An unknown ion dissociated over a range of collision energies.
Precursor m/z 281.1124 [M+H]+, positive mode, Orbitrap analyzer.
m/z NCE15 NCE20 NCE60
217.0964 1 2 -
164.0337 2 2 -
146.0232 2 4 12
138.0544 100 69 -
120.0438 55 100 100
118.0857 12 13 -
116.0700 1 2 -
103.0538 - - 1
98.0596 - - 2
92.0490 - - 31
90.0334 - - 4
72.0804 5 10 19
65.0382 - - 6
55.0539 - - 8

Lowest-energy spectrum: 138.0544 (C7H8NO2+) on top. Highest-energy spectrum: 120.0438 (C7H6NO+) on top.
{"formula": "C13H16N2O5", "class": "Carboxylic acids and derivatives / Amino acids, peptides, and analogues", "smiles": "CC(C)C(NC(=O)Nc1ccccc1C(=O)O)C(=O)O"}
